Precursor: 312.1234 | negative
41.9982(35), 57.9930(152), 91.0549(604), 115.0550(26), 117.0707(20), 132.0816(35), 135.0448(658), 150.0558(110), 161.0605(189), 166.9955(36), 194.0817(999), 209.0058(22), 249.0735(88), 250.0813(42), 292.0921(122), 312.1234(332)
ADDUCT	[M-H]-
CANDIDATE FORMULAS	C18H19NO4 (-2.3 ppm), C12H28NO2PS2 (+2.5 ppm), C11H16FN7O3 (+2.6 ppm), C9H18F3N7S (+3.3 ppm), C12H24ClNO6 (+4.7 ppm); 19 CHNOPSFCl formulas within 5 ppm
FORMULA	C18H19NO4
DIAGNOSTIC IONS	41.9982 = cyanate
CLASS	Phenylpropanoids and polyketides / Phenylpropanoic acids
GROUPS	carboxylic acid; amide; benzene ring
SMILES	O=C(O)C(Cc1ccccc1)CN(O)C(=O)Cc1ccccc1
NAME	CPA inhibitor
INSTRUMENT	Orbitrap ID-X
COLLISION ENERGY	merged NCE 15/20/60
